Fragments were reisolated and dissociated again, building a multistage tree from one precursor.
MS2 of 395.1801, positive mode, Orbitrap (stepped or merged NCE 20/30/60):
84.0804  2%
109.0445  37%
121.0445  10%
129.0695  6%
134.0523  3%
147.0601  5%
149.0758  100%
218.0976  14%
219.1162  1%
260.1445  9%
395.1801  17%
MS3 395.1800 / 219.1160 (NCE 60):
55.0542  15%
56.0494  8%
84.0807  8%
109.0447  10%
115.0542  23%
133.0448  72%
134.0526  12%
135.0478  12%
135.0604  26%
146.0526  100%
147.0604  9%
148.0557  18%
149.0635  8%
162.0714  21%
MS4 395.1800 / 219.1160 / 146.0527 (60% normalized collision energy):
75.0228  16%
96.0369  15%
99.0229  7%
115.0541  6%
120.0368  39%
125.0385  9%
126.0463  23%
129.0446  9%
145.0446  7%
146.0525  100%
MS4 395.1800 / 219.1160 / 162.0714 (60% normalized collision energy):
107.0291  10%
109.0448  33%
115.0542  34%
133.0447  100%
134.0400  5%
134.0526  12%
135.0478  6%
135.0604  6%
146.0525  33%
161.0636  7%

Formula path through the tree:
C20H28FN2O3S+, minus C11H9FO gives C9H19N2O2S+
Q: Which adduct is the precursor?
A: [M+H]+
Q: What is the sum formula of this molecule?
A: C20H27FN2O3S
Q: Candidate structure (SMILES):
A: O=C(N1CCC(N2CCS(=O)(=O)CC2)CC1)C1(c2cccc(F)c2)CCC1
